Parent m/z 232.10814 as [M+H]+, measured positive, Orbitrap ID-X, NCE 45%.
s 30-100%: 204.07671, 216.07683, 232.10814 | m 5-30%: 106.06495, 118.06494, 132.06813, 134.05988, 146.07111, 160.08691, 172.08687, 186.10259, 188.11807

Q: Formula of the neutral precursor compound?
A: C12H13N3O2
Q: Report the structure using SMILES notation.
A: Cc1nn(C)c2nc(C3CC3)cc(C(=O)O)c12
Q: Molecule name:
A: 6-cyclopropyl-1,3-dimethyl-1H-pyrazolo[3,4-b]pyridine-4-carboxylic acid
